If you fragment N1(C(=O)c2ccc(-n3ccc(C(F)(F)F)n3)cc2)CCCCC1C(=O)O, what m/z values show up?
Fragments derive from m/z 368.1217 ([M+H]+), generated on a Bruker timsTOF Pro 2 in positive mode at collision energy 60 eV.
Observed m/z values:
84.0809 2 C5H10N+
89.0387 2 C7H5+
116.0498 17 C8H6N+
133.0453 7
134.0406 5
141.0457 4
142.0532 22
144.0246 4
164.0312 12
165.0299 3
171.0360 5
182.0345 3 C10H4N3O+
184.0375 18
191.0422 100
210.0408 2 C10H5F3N2+
211.0489 60 C10H6F3N2+
239.0437 35 C11H6F3N2O+
